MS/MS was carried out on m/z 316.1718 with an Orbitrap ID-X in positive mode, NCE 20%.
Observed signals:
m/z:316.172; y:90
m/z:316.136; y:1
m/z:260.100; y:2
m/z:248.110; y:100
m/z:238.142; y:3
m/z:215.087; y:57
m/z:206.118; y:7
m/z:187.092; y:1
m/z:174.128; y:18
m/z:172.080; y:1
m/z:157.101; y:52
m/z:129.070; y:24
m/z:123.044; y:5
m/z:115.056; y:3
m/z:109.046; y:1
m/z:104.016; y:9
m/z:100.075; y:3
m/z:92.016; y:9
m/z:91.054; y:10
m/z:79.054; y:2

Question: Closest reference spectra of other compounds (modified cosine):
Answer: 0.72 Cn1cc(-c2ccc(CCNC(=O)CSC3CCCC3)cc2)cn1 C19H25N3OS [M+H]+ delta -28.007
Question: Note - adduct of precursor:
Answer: [M+H]+
Question: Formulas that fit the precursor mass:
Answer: C11H24ClF2N5O (+2.5 ppm), C10H24F2N5O2P (+3.0 ppm), C11H21N7O4 (-3.1 ppm), C19H25NOS (-3.7 ppm), C11H27ClFN5S (-4.6 ppm); 14 CHNOPSFCl formulas within 5 ppm
Question: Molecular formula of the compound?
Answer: C19H25NOS
Question: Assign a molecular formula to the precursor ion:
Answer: C19H26NOS+
Question: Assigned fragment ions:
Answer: 248.110 C14H18NOS+, 157.101 C12H13+, 129.070 C10H9+
Question: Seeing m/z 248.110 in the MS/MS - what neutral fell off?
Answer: C5H8
Question: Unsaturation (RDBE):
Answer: 8
Question: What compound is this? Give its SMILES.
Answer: C1(c2ccccc2)CC2(C1)CN(C(=O)CSC1CCCC1)C2
